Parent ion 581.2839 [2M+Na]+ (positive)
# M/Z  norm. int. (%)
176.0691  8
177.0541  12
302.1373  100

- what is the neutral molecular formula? C15H21NO4
- Structure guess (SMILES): CCc1oc(C(=O)NC2(C(=O)O)CCCCC2)cc1C
- Instrument: Bruker timsTOF Pro 2
- Collision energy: 20/40/60 eV combined
- Collision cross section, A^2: 252.0
